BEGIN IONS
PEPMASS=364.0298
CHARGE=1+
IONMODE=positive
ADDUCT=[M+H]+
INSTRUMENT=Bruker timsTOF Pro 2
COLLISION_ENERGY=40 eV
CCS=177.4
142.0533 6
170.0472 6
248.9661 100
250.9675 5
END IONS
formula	C15H14BrN3O3
fragments	248.9661 C10H6BrN2O+; 170.0472 C10H6N2O+; 142.0533 C9H6N2+
smiles	O=C(O)C1CCCN1C(=O)c1cnn(-c2cccc(Br)c2)c1
